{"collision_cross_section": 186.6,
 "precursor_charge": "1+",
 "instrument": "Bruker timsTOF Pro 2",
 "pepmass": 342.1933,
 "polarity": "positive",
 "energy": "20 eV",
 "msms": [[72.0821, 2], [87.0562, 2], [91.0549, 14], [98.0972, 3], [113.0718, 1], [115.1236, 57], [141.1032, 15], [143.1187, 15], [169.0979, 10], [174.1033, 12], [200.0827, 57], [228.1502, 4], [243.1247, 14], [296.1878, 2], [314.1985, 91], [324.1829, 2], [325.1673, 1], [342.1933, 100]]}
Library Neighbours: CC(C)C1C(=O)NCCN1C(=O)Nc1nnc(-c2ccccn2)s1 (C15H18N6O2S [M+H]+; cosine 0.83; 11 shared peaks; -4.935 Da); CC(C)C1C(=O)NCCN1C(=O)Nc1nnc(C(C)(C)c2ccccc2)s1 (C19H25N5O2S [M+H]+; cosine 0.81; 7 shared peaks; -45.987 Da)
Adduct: [M+H]+
Formula: C18H23N5O2
Precursor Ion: C18H24N5O2+
Fragments: 314.1985 C17H24N5O+; 243.1247 C13H15N4O+; 200.0827 C11H10N3O+; 174.1033 C10H12N3+; 143.1187 C7H15N2O+; 141.1032 C7H13N2O+; 115.1236 C6H15N2+; 91.0549 C7H7+
Diagnostic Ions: 91.0549 = benzyl/tropylium, 72.0821 = valine immonium
Smiles: CC(C)C1C(=O)NCCN1C(=O)Nc1ccn(Cc2ccccc2)n1
